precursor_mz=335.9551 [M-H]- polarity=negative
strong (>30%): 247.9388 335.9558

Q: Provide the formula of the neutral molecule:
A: C10H12BrNO5S
Q: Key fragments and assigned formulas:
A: 247.9388 C7H7BrNO2S-
Q: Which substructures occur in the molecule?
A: carboxylic acid, alcohol, sulfonamide, benzene ring, aryl bromide
Q: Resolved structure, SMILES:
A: Cc1cc(Br)cc(S(=O)(=O)NCC(O)C(=O)O)c1
Q: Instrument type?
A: Bruker timsTOF Pro 2
Q: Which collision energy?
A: 20 eV
Q: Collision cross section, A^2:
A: 160.7
